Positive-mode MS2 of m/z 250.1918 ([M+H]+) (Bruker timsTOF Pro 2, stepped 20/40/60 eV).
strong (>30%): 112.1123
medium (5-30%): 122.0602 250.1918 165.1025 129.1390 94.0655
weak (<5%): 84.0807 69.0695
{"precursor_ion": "C14H24N3O+", "fragments": "165.1025 C9H13N2O+; 129.1390 C7H17N2+; 122.0602 C7H8NO+; 112.1123 C7H14N+; 94.0655 C6H8N+", "neutral_losses": "C5H11N (piperidine) to 165.1025", "formula": "C14H23N3O", "groups": "phenol, secondary amine, tertiary amine, pyridine, piperidine", "smiles": "Cc1ccc(O)c(CNCCN2CCCCC2)n1"}
